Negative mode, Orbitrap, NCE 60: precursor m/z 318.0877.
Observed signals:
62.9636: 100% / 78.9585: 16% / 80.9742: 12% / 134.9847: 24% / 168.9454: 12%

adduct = [M-H]-
neutral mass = 319.0950
precursor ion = C9H22NO7P2-
fragments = 168.9454 C2H3O5P2-, 134.9847 C3H4O4P-, 80.9742 H2O3P-, 78.9585 O3P-, 62.9636 O2P-
diagnostic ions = 78.9585 = metaphosphate
formula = C9H23NO7P2
smiles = O=P(O)(O)C(O)(CCN(C)CCCCC)P(=O)(O)O
name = Ibandronic Acid
